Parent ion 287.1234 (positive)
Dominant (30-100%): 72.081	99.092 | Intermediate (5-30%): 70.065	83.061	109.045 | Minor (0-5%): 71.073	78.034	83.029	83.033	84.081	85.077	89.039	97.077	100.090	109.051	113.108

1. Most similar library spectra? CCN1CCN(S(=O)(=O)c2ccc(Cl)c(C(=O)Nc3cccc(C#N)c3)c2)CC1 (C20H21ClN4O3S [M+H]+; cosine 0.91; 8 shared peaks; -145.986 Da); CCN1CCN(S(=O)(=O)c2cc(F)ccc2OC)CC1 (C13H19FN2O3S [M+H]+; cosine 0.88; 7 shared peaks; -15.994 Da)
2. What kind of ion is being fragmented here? [M+H]+
3. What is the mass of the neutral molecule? 286.1151
4. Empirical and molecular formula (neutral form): C13H19FN2O2S
5. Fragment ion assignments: 109.045 C7H6F+, 99.092 C5H11N2+, 85.077 C4H9N2+, 84.081 C5H10N+, 83.061 C4H7N2+, 72.081 C4H10N+, 70.065 C4H8N+
6. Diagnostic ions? 109.045 = fluorobenzyl
7. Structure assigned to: 1-ethyl-4-(4-fluoro-3-methylbenzenesulfonyl)piperazine
8. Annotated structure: O=S(=O)(c1ccc(F)c(C)c1)N1CCN(CC)CC1
9. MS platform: Bruker timsTOF Pro 2
10. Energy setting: 60 eV
11. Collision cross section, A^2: 163.6
